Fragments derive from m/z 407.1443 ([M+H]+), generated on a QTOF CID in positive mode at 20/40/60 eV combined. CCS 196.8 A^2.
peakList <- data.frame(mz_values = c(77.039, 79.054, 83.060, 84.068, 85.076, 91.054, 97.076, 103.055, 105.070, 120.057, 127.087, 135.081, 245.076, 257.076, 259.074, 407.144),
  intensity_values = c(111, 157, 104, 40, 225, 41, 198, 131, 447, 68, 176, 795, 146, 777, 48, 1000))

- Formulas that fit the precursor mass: C20H23FN2O4S (+1.9 ppm), C18H20F2N6OS (-4.2 ppm), C14H24Cl2N8O2 (-7.1 ppm), C25H23FO2S (-8.0 ppm), C16H25ClFN4O3P (+8.2 ppm); 174 CHNOPSFCl formulas within 10 ppm
- Based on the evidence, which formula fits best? C20H23FN2O4S
- Give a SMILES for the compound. C(Oc1ccccc1CC)C(=O)N1CCN(S(=O)(=O)c2ccc(F)cc2)CC1
